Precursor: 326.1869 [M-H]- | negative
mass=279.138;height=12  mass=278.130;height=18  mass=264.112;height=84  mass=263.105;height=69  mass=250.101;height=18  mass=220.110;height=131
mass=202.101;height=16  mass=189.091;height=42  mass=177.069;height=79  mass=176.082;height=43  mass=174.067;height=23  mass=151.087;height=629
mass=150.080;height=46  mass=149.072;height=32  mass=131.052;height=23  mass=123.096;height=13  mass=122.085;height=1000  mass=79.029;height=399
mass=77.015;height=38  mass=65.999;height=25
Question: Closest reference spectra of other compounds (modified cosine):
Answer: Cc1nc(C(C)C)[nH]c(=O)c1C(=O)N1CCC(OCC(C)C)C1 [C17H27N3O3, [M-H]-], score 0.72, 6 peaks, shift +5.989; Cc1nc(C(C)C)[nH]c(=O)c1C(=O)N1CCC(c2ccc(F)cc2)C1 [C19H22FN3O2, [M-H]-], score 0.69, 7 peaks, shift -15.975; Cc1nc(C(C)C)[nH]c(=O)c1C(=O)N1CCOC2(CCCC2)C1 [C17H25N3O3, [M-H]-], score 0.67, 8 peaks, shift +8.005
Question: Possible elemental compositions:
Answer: C19H25N3O2 (-1.5 ppm), C17H30NO3P (-6.6 ppm), C9H26FN9OS (-7.1 ppm); 25 CHNOPSFCl formulas within 10 ppm
Question: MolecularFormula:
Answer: C19H25N3O2
Question: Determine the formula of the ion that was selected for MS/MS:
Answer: C19H24N3O2-
Question: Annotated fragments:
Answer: 264.112 C16H14N3O-; 220.110 C11H14N3O2-; 151.087 C8H11N2O-; 122.085 C7H10N2-; 79.029 C4H3N2-
Question: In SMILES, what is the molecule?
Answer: CCN(Cc1cccc(C)c1)C(=O)c1c(C)nc(C(C)C)[nH]c1=O
Question: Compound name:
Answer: N-ethyl-4-methyl-N-[(3-methylphenyl)methyl]-6-oxo-2-(propan-2-yl)-1,6-dihydropyrimidine-5-carboxamide
Question: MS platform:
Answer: Bruker timsTOF Pro 2
Question: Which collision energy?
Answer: 60 eV
Question: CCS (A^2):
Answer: 262.4
